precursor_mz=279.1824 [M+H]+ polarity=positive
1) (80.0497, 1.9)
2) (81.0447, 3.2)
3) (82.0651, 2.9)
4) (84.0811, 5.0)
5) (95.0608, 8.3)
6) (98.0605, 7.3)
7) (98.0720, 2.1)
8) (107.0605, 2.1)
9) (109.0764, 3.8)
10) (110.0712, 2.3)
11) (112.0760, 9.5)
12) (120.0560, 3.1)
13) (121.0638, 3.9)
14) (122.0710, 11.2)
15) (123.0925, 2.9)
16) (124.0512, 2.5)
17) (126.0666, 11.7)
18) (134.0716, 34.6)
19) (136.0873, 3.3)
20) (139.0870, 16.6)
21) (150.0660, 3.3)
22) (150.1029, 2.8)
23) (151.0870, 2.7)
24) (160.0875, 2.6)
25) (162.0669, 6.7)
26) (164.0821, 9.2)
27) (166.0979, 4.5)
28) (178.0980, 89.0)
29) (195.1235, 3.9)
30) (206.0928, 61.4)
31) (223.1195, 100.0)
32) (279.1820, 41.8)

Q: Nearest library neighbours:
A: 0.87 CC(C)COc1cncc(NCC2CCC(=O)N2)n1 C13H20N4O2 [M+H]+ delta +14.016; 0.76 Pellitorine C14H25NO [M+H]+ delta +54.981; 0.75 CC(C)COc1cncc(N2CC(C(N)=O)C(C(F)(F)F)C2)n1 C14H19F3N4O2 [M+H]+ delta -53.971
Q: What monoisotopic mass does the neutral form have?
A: 278.1743
Q: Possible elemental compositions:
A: C11H23FN4O3 (-1.1 ppm), C14H22N4O2 (+3.0 ppm), C14H30OS2 (+4.7 ppm); 9 CHNOPSFCl formulas within 10 ppm
Q: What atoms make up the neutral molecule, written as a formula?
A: C14H22N4O2
Q: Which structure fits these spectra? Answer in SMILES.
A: CC(C)COc1cncc(NC2CCC(=O)N(C)C2)n1
Q: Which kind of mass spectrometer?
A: Bruker timsTOF Pro 2
Q: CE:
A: 20/40/60 eV combined
Q: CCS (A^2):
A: 170.3
